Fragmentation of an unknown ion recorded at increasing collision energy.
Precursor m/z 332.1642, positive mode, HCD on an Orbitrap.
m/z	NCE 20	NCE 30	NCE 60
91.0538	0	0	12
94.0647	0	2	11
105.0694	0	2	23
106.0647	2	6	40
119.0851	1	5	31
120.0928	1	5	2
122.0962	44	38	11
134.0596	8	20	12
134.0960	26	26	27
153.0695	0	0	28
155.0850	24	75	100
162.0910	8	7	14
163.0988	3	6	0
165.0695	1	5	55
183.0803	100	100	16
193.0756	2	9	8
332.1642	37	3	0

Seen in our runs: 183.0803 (C13H11O+) tops the low-energy scan, 155.0850 (C12H11+) tops the high-energy scan.
Question: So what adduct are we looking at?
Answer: [M+H]+
Question: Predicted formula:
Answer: C22H21NO2
Question: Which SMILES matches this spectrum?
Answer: c1ccc(-c2ccccc2)c(OCC(=O)Nc2ccc(CC)cc2)c1
